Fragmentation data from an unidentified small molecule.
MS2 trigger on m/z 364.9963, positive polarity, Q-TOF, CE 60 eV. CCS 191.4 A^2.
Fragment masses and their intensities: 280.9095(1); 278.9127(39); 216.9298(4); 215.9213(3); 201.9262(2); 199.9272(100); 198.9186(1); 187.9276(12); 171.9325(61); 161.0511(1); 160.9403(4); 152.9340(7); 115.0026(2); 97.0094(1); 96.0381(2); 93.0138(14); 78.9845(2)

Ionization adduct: [M+H]+. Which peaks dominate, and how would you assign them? 278.9127 C8H5BrFO3S+; 199.9272 C7H2BrFO+; 171.9325 C6H2BrF+. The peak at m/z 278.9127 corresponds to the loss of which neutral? C4H10N2. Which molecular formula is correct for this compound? C12H14BrFN2O3S. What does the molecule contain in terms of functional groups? amide; primary amine; benzene ring; pyrrolidine; aryl fluoride; aryl bromide. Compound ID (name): 1-(5-bromo-2-fluoro-3-methanesulfonylbenzoyl)pyrrolidin-3-amine. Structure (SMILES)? CS(=O)(=O)c1cc(Br)cc(C(=O)N2CCC(N)C2)c1F.
